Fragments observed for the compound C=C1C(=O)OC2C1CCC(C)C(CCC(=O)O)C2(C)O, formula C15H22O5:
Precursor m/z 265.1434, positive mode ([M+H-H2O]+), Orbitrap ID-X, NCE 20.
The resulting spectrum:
strong (>30%): 183.117 201.127 219.138 229.122 247.133
medium (5-30%): 159.117 173.133 187.112
